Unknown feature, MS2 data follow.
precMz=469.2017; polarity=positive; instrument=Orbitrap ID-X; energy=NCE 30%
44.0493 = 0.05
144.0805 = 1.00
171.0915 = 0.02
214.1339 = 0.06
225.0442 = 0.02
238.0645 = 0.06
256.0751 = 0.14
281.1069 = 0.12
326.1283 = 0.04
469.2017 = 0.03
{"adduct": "[M+H]+", "fragments": "281.1069 C12H17N4O2S+; 238.0645 C10H12N3O2S+; 144.0805 C10H10N+", "formula": "C23H28N6O3S", "smiles": "CCC(C)n1nnc2cc(S(=O)(=O)N(C)CC(=O)NCCc3c[nH]c4ccccc34)ccc21"}
